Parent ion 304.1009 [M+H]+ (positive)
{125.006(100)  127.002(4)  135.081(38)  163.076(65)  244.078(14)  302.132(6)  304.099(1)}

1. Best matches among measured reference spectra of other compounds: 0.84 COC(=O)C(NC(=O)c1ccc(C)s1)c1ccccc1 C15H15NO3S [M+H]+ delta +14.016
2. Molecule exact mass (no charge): 303.0929
3. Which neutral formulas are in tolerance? C7H19FN5O3PS (+2.0 ppm), C16H17NO3S (+2.3 ppm), C17H10FN5 (+5.3 ppm), C13H15F2NO5 (+5.9 ppm); 45 CHNOPSFCl formulas within 10 ppm
4. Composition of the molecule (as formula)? C16H17NO3S
5. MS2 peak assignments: 244.078 C14H14NOS+; 163.076 C10H11O2+; 135.081 C9H11O+; 125.006 C6H5OS+
6. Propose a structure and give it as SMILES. c1cc(C)ccc1C(NC(=O)c1ccc(C)s1)C(=O)OC
7. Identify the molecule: methyl 2-(4-methylphenyl)-2-[(5-methylthiophen-2-yl)formamido]acetate
8. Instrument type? Bruker timsTOF Pro 2
9. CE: 20 eV
10. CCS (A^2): 169.6
